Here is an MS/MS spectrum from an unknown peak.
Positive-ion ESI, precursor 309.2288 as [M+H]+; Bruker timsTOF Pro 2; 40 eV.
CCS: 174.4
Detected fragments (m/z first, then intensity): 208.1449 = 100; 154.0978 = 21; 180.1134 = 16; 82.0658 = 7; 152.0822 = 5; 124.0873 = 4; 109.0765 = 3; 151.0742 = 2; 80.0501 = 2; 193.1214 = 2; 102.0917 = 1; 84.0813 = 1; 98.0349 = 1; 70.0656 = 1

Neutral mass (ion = [M+H]+): 309.2288 - 1.0073 = 308.2215 Da.
Accurate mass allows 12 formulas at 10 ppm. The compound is C16H28N4O2 (+1.0 ppm, 5 rings plus double bonds).
Fragment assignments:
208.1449 C11H18N3O+, loss of C5H11NO
180.1134 C9H14N3O+, loss of C7H15NO
154.0978 C7H12N3O+, loss of C9H17NO
152.0822 C7H10N3O+, loss of C9H19NO
124.0873 C6H10N3+, loss of C10H19NO2
109.0765 C6H9N2+, loss of C10H20N2O2
82.0658 C5H8N+, loss of C11H21N3O2
These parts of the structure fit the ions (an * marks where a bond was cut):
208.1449 *C1CCN(c2noc(C(C)(C)C)n2)CC1
82.0658 *C1CCN(*)CC1
Confirmed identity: 4-[1-(5-tert-butyl-1,2,4-oxadiazol-3-yl)piperidin-4-yl]-2-methylmorpholine, C16H28N4O2, CC1CN(C2CCN(c3noc(C(C)(C)C)n3)CC2)CCO1
